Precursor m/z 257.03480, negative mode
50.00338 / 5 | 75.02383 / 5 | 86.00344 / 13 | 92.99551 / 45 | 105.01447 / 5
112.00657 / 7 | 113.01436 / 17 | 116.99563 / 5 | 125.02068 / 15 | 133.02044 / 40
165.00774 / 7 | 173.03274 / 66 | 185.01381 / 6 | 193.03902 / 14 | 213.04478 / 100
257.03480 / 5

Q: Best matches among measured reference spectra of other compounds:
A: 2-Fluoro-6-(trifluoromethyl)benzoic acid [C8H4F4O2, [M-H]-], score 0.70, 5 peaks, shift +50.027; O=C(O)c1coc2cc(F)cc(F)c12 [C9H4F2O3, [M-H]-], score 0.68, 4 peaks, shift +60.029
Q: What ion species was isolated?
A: [M-H]-
Q: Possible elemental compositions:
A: C6H12F2N4OS2 (+0.1 ppm), C8H16ClFN2S2 (-2.6 ppm), C8H7F5N2O2 (-2.7 ppm), C16H6N2O2 (-3.3 ppm); 19 CHNOPSFCl formulas within 5 ppm
Q: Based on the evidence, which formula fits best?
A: C8H7F5N2O2
Q: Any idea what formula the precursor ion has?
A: C8H6F5N2O2-
Q: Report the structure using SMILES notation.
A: CCn1nc(C(F)(F)F)c(C(=O)O)c1C(F)F
Q: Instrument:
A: Orbitrap ID-X, MSn scans merged into one pseudo-MS2
Q: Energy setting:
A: stepped or merged NCE 15/20/40/60
